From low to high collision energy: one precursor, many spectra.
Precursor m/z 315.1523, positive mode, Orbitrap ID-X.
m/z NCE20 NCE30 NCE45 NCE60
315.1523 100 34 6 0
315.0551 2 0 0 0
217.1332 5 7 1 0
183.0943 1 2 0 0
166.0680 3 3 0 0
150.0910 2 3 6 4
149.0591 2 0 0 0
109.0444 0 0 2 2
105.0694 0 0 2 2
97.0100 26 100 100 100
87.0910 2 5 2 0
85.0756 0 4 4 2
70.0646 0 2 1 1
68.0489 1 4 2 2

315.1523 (C18H23N2OS+) is most intense at low collision energy but is overtaken by 97.0100 (C5H5S+) at high collision energy.
adduct: [M+H]+
fragments: 97.0100 C5H5S+
formula: C18H22N2OS
smiles: Cc1cccc(CC(=O)NC2CCN(Cc3ccsc3)C2)c1
